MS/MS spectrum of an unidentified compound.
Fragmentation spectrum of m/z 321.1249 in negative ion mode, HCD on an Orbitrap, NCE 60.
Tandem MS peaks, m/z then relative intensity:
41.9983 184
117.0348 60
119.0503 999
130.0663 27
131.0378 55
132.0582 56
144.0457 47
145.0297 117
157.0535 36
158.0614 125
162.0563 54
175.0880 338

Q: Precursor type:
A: [M-H]-
Q: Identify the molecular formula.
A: C19H18N2O3
Q: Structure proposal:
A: O=C(C=Cc1ccc(O)cc1)NCCc1c[nH]c2ccc(O)cc12
Q: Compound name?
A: N-(p-Coumaroyl) Serotonin
Q: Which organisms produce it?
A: Carthamus tinctorius, Amorphophallus konjac, Centaurea nigra, Centaurea montana
